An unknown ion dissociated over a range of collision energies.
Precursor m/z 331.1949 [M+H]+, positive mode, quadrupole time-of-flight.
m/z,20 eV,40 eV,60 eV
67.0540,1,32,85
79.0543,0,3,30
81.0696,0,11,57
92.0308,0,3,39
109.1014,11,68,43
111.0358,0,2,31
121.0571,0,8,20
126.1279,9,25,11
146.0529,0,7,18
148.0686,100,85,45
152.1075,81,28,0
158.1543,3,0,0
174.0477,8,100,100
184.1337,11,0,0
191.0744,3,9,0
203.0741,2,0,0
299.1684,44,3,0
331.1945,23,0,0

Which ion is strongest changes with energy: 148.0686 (C5H8F2N3+) at the low end, 174.0477 (C6H6F2N3O+) at the high end.
Q: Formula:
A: C15H24F2N4O2
Q: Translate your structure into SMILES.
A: COCCC1(CNC(=O)Nc2cnn(CC(F)F)c2)CCCC1
